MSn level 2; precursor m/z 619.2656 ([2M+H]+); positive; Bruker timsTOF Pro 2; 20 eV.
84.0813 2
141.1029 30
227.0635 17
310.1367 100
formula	C15H17F2N3O2
smiles	O=C1CN(C(=O)NCc2cc(F)ccc2F)CN1CC1CC1
